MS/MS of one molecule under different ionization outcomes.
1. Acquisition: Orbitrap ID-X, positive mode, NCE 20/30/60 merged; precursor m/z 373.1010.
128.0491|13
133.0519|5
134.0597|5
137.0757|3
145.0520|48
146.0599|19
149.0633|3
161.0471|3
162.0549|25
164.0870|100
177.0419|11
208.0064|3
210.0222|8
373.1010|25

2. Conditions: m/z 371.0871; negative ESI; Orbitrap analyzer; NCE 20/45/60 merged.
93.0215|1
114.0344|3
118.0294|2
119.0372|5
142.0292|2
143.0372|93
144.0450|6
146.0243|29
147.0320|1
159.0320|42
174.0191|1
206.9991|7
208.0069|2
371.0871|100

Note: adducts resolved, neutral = 372.0937 from 373.1010 as [M+H]+; 372.0944 from 371.0871 as [M-H]-.
formula: C19H17FN2O3S
fragments: from the [M-H]- precursor, 206.9991 C9H5NO3S-, 144.0450 C9H6NO-, 143.0372 C9H5NO-
smiles: c1(S(=O)(=O)N2CCc3cc(F)cc(C)c3C2)ccc2[nH]c(=O)ccc2c1
